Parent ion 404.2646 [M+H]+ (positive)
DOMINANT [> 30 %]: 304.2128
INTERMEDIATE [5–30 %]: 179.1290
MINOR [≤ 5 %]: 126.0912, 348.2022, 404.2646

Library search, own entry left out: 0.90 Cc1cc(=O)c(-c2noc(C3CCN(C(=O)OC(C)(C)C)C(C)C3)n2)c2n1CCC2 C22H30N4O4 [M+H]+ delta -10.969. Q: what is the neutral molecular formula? C21H33N5O3. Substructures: amide; carbamate; piperidine; pyrrolidine. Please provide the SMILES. CC(C)(C)OC(=O)N1CCC(CC(=O)N2C3CCC2CC(n2cncn2)C3)CC1. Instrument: Orbitrap ID-X. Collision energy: NCE 15%.
